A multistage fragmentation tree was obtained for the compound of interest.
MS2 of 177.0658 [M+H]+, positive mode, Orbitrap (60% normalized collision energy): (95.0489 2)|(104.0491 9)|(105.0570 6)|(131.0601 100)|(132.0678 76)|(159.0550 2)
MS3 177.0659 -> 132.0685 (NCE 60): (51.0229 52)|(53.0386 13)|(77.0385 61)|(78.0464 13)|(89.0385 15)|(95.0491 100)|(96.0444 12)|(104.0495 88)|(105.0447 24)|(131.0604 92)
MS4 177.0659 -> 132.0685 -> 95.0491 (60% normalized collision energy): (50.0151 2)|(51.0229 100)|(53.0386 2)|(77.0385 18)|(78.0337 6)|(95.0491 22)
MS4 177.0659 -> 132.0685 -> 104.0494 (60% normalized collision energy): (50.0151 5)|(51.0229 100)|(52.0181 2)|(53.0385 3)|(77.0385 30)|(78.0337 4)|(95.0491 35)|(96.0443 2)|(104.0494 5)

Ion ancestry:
C9H9N2O2+ -(CHO2)-> C8H8N2+ -(CH2N)-> C7H6N+
FORMULA: C9H8N2O2
SMILES: O=C(O)Cc1ccc2nc[nH]c2c1
